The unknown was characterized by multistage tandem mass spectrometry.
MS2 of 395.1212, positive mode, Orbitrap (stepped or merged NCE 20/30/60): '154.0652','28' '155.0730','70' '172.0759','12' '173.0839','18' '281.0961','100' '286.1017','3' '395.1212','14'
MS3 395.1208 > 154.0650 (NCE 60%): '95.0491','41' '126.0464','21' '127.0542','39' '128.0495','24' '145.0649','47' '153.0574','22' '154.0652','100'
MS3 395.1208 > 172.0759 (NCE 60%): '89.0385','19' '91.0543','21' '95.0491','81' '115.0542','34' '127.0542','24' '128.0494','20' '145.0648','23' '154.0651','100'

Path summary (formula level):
C17H23N4O3S2+ -(C6H15N3O3S2)-> C11H8N+
C17H23N4O3S2+ -(C6H13N3O2S2)-> C11H10NO+
Determine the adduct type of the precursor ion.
[M+H]+
Best-fit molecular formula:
C17H22N4O3S2
What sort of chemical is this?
Organoheterocyclic compounds > Pyrrolidines > Phenylpyrrolidines
Structure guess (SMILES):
N(C)(C)S(=O)(=O)c1ccc(N2CCCC2)c(C(=O)Nc2ncc(C)s2)c1
